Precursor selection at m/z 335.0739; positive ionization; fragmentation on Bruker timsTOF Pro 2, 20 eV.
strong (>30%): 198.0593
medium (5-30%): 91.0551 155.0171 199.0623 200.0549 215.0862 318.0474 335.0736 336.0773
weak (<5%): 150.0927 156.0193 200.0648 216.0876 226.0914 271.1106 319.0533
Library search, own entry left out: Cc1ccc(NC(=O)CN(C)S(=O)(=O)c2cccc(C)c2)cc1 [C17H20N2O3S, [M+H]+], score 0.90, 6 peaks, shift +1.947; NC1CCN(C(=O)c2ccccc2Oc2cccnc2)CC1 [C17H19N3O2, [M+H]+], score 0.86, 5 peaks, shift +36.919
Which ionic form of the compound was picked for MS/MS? [M+H]+
Provide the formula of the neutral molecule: C12H18N2O5S2
Parent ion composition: C12H19N2O5S2+
Note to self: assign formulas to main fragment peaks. 318.0474 C12H16NO5S2+; 198.0593 C9H12NO2S+; 155.0171 C7H7O2S+; 91.0551 C7H7+
What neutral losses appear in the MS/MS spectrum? H3N (ammonia) to 318.0474
Candidate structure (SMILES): CC(C(N)=O)S(=O)(=O)Cc1cccc(S(=O)(=O)N(C)C)c1
